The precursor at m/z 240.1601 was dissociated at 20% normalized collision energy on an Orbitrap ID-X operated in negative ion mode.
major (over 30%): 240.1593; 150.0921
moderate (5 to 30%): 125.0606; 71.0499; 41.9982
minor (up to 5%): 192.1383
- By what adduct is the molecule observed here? [M-H]-
- Give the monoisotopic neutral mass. 241.1678
- Which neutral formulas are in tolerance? C13H23NO3 (-1.7 ppm), C6H20FN7O2 (+4.7 ppm)
- What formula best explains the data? C13H23NO3
- Which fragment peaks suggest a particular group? 41.9982 = cyanate
- Translate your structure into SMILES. CC=CC=C(C)C(=O)NC(CO)C(C)(O)CC
